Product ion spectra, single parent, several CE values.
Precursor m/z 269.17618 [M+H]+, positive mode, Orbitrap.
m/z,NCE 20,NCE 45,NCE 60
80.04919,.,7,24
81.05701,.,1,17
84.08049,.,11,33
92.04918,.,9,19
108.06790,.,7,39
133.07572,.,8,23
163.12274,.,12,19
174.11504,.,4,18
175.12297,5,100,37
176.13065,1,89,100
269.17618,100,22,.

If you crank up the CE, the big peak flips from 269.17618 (C16H21N4+) to 176.13065 (C11H16N2+).
fragments	176.13065 C11H16N2+, 175.12297 C11H15N2+, 174.11504 C11H14N2+, 163.12274 C10H15N2+, 133.07572 C8H9N2+, 108.06790 C6H8N2+, 92.04918 C6H6N+, 84.08049 C5H10N+
formula	C16H20N4
name	N-{[2-(piperidin-1-yl)pyridin-4-yl]methyl}pyridin-2-amine
smiles	c1ccc(NCc2ccnc(N3CCCCC3)c2)nc1
